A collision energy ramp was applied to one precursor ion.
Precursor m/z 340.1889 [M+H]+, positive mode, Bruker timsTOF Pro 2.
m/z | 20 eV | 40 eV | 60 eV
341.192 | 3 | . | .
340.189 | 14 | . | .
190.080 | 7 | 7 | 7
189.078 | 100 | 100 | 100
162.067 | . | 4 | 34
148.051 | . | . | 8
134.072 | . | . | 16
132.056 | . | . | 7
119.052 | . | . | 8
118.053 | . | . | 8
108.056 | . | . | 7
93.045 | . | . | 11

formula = C17H21N7O
smiles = Cc1nn(C)c(-n2cccn2)c1C(=O)N1CCC(c2ccn[nH]2)CC1
